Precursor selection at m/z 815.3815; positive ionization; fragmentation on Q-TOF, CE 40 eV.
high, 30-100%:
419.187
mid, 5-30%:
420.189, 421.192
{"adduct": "[2M+Na]+", "formula": "C22H25FN4O2", "precursor_ion": "C44H50F2N8NaO4+"}
